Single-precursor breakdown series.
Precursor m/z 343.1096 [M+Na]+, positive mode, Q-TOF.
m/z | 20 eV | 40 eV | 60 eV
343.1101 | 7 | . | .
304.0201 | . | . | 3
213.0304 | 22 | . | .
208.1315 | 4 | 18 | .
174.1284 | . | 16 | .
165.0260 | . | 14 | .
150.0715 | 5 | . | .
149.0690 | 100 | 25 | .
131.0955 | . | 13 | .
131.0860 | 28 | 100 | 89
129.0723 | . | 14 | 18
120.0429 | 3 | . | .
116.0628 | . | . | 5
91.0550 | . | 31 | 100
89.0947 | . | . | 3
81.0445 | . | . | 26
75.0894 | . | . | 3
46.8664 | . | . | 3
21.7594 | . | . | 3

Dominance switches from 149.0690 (C6H10N2NaO+) to 91.0550 (C7H7+) across the collision energy range.
- For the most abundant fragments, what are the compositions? 213.0304 C6H10N2NaO3S+, 149.0690 C6H10N2NaO+, 131.0860 C10H11+, 91.0550 C7H7+, 81.0445 C4H5N2+
- Give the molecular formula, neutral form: C16H20N2O3S
- SMILES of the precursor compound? CCCc1nc(CS(=O)(=O)C2CCCc3ccccc32)no1
- What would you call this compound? 5-propyl-3-[(1,2,3,4-tetrahydronaphthalene-1-sulfonyl)methyl]-1,2,4-oxadiazole
